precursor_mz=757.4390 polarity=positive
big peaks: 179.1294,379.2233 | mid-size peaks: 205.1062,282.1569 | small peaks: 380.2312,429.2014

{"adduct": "[2M+H]+", "neutral_mass": "378.2168", "formula": "C21H26N6O", "fragments": "379.2233 C21H27N6O+, 179.1294 C9H15N4+", "smiles": "Cc1cccc2[nH]cc(CCNC(=O)N3CCC(Nc4cccnn4)CC3)c12", "instrument": "Bruker timsTOF Pro 2", "collision_energy": "20/40/60 eV combined"}
